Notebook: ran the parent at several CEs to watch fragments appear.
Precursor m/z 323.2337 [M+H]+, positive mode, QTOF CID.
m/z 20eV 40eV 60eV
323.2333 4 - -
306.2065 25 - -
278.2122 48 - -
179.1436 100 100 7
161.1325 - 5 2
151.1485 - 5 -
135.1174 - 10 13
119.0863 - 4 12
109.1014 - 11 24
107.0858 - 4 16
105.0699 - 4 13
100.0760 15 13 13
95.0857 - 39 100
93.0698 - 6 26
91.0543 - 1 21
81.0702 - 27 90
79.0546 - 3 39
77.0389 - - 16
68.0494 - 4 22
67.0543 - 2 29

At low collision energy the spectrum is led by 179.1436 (C12H19O+); at high energy, 95.0857 (C7H11+) takes over.
1. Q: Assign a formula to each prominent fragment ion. 306.2065 C18H28NO3+; 278.2122 C17H28NO2+; 179.1436 C12H19O+; 135.1174 C10H15+; 109.1014 C8H13+; 107.0858 C8H11+; 105.0699 C8H9+; 100.0760 C5H10NO+
2. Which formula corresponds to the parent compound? C18H30N2O3
3. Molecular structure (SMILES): COC1CC(C(N)=O)N(C(=O)C=C2CCC(C(C)(C)C)CC2)C1
